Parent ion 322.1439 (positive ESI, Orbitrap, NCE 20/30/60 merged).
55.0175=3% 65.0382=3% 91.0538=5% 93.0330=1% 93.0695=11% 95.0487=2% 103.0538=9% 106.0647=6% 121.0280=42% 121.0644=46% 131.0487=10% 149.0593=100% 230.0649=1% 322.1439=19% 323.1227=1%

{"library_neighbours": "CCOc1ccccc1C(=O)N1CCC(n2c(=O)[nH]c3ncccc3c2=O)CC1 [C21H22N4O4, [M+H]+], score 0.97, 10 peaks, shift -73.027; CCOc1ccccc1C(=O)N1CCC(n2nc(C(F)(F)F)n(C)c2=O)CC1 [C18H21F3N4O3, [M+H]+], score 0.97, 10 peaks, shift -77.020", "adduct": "[M+H-H2O]+", "formula": "C20H21NO4", "fragments": "149.0593 C9H9O2+; 131.0487 C9H7O+; 121.0644 C8H9O+; 121.0280 C7H5O2+; 93.0695 C7H9+", "groups": "amide, alcohol, benzene ring, furan", "name": "N-[2-(1-benzofuran-2-yl)-2-hydroxypropyl]-2-ethoxybenzamide", "smiles": "CCOc1ccccc1C(=O)NCC(C)(O)c1cc2ccccc2o1"}
